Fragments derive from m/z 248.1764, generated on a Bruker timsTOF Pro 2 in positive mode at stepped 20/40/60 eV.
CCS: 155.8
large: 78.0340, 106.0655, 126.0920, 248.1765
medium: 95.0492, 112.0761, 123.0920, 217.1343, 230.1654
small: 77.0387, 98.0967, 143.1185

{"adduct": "[M+H]+", "neutral_mass": "247.1685", "precursor_ion": "C14H22N3O+", "fragments": "230.1654 C14H20N3+, 217.1343 C13H17N2O+, 126.0920 C7H12NO+, 106.0655 C7H8N+, 78.0340 C5H4N+", "formula": "C14H21N3O", "rdbe": "6", "groups": "amide; secondary amine; pyridine", "smiles": "C1(C(=O)NC)CCCC1NC(C)c1ccccn1"}
